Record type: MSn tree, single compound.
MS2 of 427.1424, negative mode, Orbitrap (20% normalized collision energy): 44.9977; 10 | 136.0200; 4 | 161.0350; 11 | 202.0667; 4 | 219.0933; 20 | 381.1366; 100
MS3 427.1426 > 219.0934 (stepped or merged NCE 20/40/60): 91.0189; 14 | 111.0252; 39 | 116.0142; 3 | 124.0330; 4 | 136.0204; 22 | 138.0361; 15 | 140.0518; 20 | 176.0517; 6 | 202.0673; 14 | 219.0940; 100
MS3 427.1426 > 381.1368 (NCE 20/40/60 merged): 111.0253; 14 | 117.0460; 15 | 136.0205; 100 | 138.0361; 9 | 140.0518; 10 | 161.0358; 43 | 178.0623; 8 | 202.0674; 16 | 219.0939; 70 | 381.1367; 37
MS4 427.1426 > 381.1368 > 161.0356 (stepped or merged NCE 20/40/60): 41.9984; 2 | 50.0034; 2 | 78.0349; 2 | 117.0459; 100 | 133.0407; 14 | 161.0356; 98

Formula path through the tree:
C21H20FN4O5- -(C9H8N2O4)-> C12H12FN2O-
C21H20FN4O5- -(CH2O2)-> C20H18FN4O3- -(C12H13FN2O)-> C8H5N2O2-
ADDUCT: [M+HCOO]-
FORMULA: C20H19FN4O3
SMILES: O=C(NCC(=O)N1CCC(c2noc3cc(F)ccc23)CC1)c1cccnc1
